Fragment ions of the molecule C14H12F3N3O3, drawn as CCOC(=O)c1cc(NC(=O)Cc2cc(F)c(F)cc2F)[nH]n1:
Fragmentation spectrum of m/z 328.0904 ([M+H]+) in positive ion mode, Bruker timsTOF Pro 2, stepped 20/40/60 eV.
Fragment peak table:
tall [>30%]: 145.0264 [C7H4F3+], 282.0502 [C12H7F3N3O2+]
medium [5-30%]: 110.0353 [C4H4N3O+], 264.0384 [C12H5F3N3O+], 300.0599 [C12H9F3N3O3+], 328.0906 [C14H13F3N3O3+]
Collision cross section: 175.2
